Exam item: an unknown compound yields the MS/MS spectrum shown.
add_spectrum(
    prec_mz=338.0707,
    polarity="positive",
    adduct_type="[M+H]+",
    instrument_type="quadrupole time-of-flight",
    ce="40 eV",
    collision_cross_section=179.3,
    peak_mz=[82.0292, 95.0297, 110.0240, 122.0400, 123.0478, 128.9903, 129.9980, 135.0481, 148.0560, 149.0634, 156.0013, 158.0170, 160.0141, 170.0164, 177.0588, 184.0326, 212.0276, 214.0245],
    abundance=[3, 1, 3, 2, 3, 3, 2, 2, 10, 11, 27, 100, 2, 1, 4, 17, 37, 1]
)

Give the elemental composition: C15H13ClFN3O3
Predicted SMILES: Cc1cc(C(=O)NC2CCN(c3ccc(F)c(Cl)c3)C2=O)on1
